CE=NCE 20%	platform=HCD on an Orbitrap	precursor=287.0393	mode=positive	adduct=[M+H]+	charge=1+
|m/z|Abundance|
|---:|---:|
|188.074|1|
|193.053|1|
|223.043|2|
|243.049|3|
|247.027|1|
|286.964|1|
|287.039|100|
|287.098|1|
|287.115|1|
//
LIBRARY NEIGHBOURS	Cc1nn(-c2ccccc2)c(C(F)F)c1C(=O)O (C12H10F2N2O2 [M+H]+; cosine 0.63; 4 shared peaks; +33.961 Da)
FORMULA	C12H9ClF2N2O2
FRAGMENTS	243.049 C11H10ClF2N2+
SMILES	Cc1nn(-c2ccccc2Cl)c(C(F)F)c1C(=O)O
